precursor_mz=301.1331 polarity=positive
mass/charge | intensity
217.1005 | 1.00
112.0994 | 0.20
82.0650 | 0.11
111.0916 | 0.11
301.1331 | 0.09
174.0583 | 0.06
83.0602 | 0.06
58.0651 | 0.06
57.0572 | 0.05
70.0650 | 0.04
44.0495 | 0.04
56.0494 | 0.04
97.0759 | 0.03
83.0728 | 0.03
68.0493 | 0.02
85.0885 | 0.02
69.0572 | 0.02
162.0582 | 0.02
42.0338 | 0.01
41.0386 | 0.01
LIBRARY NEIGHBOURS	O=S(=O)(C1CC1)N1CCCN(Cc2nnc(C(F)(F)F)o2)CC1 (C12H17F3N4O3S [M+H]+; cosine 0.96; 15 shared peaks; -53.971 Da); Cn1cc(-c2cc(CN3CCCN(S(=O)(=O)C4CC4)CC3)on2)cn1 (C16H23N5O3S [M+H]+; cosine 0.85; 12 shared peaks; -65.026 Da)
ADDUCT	[M+H]+
NEUTRAL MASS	300.1256
FORMULA	C12H20N4O3S
FRAGMENTS	217.1005 C9H17N2O2S+, 112.0994 C6H12N2+, 82.0650 C5H8N+
SMILES	Cc1nc(CN2CCCN(S(=O)(=O)C3CC3)CC2)no1
INSTRUMENT	Orbitrap ID-X, MSn scans merged into one pseudo-MS2
COLLISION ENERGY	stepped or merged NCE 20/30/40/60
